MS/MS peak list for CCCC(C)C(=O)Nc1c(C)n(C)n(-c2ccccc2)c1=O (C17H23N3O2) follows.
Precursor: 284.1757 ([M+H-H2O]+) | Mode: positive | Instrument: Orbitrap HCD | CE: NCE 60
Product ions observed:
Big peaks (> 30 %):
71.085 56.049 43.054
